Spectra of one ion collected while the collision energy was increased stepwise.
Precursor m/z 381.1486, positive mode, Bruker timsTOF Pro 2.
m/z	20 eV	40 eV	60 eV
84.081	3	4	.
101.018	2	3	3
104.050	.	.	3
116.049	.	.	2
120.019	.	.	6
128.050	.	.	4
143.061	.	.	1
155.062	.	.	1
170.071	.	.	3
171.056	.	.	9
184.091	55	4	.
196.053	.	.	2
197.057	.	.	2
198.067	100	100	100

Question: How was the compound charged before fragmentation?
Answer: [M+H]+
Question: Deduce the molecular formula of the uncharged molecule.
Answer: C19H20N6OS
Question: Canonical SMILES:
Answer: O=C(Nc1cnc(-c2ccccc2)nc1)N1CCC(Nc2nccs2)CC1
